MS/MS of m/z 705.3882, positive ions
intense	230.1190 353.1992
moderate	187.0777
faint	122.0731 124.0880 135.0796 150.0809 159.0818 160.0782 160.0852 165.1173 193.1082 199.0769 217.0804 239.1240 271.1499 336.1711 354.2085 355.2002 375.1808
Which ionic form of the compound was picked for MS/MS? [2M+H]+. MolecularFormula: C20H24N4O2. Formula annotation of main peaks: 353.1992 C20H25N4O2+; 230.1190 C14H16NO2+. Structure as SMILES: Cc1ccc2c(CC(=O)N3CCNCC3c3cnn(C)c3)coc2c1C. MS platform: Bruker timsTOF Pro 2. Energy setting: 20/40/60 eV combined. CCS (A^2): 260.4.
